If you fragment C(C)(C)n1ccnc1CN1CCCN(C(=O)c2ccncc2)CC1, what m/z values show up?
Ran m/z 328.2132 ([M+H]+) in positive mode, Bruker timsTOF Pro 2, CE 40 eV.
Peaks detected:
81.045, int 100
175.087, int 95
123.092, int 89
106.029, int 9
163.087, int 7
218.129, int 7
Ion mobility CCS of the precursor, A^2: 180.7
